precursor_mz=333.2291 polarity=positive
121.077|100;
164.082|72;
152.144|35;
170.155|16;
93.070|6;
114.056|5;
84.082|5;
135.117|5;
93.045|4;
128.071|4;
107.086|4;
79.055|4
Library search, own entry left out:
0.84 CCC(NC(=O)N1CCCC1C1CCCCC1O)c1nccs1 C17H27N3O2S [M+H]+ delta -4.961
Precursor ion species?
[M+H]+
Candidate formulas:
C11H28N10S (-0.3 ppm), C18H28N4O2 (+1.8 ppm), C16H33N2O3P (-3.2 ppm), C13H29ClN8 (+4.4 ppm), C18H33FO2S (+9.9 ppm); 16 CHNOPSFCl formulas within 10 ppm
Q: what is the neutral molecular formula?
C18H28N4O2
The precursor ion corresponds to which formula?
C18H29N4O2+
Key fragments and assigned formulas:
164.082 C8H10N3O+; 152.144 C10H18N+; 121.077 C7H9N2+
What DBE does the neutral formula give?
7
Predicted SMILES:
n1ccnc(CCNC(=O)N2CCC(O)C(C3CCCC3)C2)c1C
Instrument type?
Bruker timsTOF Pro 2
CE:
40 eV
Collision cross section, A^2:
183.2
